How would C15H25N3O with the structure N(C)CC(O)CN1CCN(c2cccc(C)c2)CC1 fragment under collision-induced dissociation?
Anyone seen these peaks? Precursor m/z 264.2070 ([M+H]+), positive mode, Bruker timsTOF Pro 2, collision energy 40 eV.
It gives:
s [over 30%] at m/z 70.066 [C4H8N+] 88.076 [C4H10NO+] 118.066 [C8H8N+] 146.097 [C10H12N+] 174.115 [C11H14N2+] 189.139 [C12H17N2+].
m [5 to 30%] at m/z 91.055 [C7H7+] 100.076 [C5H10NO+] 134.097 [C9H12N+] 233.165 [C14H21N2O+].
w [up to 5%] at m/z 84.081 [C5H10N+] 120.081 [C8H10N+] 131.073 [C9H9N+] 132.081 [C9H10N+] 158.097 [C11H12N+] 159.093 [C10H11N2+] 161.108 [C10H13N2+] 173.107 [C11H13N2+] 177.139 [C11H17N2+] 188.131 [C12H16N2+].
